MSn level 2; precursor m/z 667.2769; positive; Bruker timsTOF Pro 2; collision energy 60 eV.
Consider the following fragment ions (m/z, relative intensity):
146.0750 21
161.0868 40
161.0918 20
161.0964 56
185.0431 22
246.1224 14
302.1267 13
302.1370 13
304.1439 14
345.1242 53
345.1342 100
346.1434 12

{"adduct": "[2M+Na]+", "formula": "C18H18N4O2", "fragments": "185.0431 C7H6N4NaO+, 161.0964 C11H13O+", "smiles": "COc1ccc(C(NC(=O)c2cn3cccnc3n2)C2CC2)cc1", "name": "N-[cyclopropyl(4-methoxyphenyl)methyl]imidazo[1,2-a]pyrimidine-2-carboxamide"}
